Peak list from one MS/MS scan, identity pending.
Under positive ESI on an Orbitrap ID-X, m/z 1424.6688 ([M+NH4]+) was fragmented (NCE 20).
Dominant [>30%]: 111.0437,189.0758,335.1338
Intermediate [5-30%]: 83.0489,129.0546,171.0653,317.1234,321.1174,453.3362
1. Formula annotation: C66H102O32
2. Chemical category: Lipids and lipid-like molecules > Prenol lipids > Terpene glycosides
3. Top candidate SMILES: CC(=O)OC1C(C)OC(OC(=O)C23CCC(C)(C)CC2C2=CCC4C5(C)CCC(OC6OC(C(=O)O)C(O)C(O)C6OC6OC(CO)C(O)C(O)C6O)C(C)(C=O)C5CCC4(C)C2(C)CC3)C(OC2OC(C)C(OC3OCC(O)C(O)C3O)C(O)C2O)C1OC1OC(CO)C(O)C1O
4. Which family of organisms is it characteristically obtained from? Caryophyllaceae
